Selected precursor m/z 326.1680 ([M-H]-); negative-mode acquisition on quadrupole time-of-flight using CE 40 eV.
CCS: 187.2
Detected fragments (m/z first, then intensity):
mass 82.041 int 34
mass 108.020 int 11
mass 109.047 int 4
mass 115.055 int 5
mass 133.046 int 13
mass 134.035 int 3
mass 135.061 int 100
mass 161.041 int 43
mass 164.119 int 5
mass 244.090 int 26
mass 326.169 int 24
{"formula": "C19H22FN3O", "smiles": "O=C(Nc1ccnn1C1CCCCC1)C1CC1c1cccc(F)c1"}
